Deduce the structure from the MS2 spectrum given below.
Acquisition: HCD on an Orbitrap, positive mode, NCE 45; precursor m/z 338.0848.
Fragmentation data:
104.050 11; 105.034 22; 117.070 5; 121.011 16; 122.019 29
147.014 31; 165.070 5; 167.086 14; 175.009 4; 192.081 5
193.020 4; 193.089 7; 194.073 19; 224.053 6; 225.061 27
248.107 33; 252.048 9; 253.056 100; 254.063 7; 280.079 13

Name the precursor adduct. [M+H]+
What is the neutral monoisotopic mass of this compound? 337.0773
Assign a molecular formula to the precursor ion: C19H16NO3S+
Assignment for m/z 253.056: C15H11NOS+
Which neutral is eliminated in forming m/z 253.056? C4H5O2
Molecular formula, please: C19H15NO3S
Rings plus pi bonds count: 13
Q: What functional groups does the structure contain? lactone; thioether; benzene ring
Molecular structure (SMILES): O=C1OCCC1Sc1nc(-c2ccccc2)c(-c2ccccc2)o1
